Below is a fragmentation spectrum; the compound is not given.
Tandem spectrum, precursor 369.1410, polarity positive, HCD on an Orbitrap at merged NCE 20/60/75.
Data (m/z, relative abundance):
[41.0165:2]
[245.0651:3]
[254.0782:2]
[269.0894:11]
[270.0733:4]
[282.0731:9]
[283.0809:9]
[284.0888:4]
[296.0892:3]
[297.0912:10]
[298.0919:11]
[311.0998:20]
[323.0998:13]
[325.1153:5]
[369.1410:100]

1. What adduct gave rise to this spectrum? [M+H]+
2. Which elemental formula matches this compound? C21H18F2N2O2
3. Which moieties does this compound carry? phenol, aniline nitrogen, benzene ring, pyridine, morpholine, aryl fluoride
4. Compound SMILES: Oc1c(F)cc(-c2cnccc2-c2ccc(N3CCOCC3)cc2)cc1F
